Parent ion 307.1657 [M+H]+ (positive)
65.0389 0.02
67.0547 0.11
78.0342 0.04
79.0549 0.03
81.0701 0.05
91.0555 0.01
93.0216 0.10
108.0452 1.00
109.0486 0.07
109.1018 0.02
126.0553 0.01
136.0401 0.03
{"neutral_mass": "306.1580", "formula": "C16H22N2O4", "smiles": "COc1ccnc(C(=O)NCC(C(=O)O)C2CCCCC2)c1", "instrument": "Bruker timsTOF Pro 2", "collision_energy": "60 eV", "ccs": "175.5"}
